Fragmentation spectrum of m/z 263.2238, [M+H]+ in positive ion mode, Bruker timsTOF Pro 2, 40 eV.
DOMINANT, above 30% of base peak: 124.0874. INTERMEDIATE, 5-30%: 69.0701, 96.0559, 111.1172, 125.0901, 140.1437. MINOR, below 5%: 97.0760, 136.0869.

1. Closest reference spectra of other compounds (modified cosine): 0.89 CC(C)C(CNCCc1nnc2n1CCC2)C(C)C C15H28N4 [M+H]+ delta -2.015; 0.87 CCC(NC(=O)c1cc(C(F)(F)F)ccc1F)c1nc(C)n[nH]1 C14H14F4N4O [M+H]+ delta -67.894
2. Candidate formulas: C12H27FN4O (-1.4 ppm), C15H26N4 (+3.0 ppm), C14H31ClN2 (-4.0 ppm); 5 CHNOPSFCl formulas within 10 ppm
3. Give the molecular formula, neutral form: C15H26N4
4. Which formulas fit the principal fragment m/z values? 140.1437 C9H18N+, 124.0874 C6H10N3+, 111.1172 C8H15+, 96.0559 C4H6N3+, 69.0701 C5H9+
5. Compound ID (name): 2,4,4-trimethyl-N-(2-{5H,6H,7H-pyrrolo[2,1-c][1,2,4]triazol-3-yl}ethyl)cyclopentan-1-amine
6. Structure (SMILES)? CC1CC(C)(C)CC1NCCc1nnc2n1CCC2
